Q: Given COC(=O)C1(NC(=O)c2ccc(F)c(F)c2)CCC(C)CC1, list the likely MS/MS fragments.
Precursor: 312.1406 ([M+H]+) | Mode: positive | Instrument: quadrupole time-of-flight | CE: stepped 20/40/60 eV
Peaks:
strong (>30%): 141.0152 [C7H3F2O+] 252.1202 [C14H16F2NO+] 113.0201 [C6H3F2+]
medium (5-30%): 95.0857 [C7H11+]
weak (<5%): 280.1142 [C15H16F2NO2+] 158.0418 [C7H6F2NO+]
